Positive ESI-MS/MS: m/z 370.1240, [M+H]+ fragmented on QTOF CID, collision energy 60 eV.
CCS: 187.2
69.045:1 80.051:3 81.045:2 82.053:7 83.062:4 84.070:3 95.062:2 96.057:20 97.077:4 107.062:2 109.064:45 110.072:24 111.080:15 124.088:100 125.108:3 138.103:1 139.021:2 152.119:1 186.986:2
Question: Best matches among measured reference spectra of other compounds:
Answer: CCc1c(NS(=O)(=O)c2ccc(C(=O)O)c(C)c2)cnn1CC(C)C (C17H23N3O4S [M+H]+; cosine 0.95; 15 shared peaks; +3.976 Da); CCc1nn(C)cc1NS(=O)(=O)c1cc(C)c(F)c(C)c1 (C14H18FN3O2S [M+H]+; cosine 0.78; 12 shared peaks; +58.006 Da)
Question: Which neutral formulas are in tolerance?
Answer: C16H20FN3O4S (+2.4 ppm), C14H22F2NO6P (+3.9 ppm), C15H23F3NO2PS (+7.6 ppm); 102 CHNOPSFCl formulas within 10 ppm
Question: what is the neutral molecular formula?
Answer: C16H20FN3O4S
Question: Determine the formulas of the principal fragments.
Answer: 110.072 C5H8N3+, 97.077 C5H9N2+
Question: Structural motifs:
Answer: carboxylic acid; sulfonamide; benzene ring; pyrazole; aryl fluoride
Question: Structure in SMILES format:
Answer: CCc1c(NS(=O)(=O)c2ccc(C(=O)O)cc2F)cnn1CC(C)C
